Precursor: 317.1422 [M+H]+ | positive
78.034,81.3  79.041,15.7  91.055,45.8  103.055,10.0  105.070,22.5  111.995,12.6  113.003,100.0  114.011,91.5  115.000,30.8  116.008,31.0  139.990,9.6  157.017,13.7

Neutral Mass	316.1342
Candidate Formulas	C10H23Cl2FN6 (+1.3 ppm), C15H24O5S (+1.5 ppm), C18H21ClN2O (+2.2 ppm), C21H17FN2 (-8.4 ppm); 46 CHNOPSFCl formulas within 10 ppm
Formula	C18H21ClN2O
Fragments	157.017 C6H6ClN2O+, 139.990 C6H3ClNO+, 114.011 C5H5ClN+, 111.995 C5H3ClN+, 105.070 C8H9+, 103.055 C8H7+, 91.055 C7H7+, 78.034 C5H4N+
Rdbe	9
Smiles	CC(C)(C)C(Cc1ccccc1)NC(=O)c1ccncc1Cl
Name	3-chloro-N-(3,3-dimethyl-1-phenylbutan-2-yl)pyridine-4-carboxamide
Instrument	Bruker timsTOF Pro 2
Collision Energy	60 eV
Ccs	178.0
